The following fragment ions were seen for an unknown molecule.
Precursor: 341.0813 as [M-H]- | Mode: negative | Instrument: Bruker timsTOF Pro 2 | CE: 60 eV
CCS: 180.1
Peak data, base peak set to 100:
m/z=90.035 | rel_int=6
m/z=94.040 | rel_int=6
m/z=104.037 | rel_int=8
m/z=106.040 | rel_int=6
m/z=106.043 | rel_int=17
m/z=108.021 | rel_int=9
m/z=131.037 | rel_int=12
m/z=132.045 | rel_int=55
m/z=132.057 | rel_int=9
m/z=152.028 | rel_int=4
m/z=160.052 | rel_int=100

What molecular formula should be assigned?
C17H15ClN4O2
Can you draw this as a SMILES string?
Cc1[nH]c2ccnn2c(=O)c1CC(=O)N1CCc2ccc(Cl)cc21
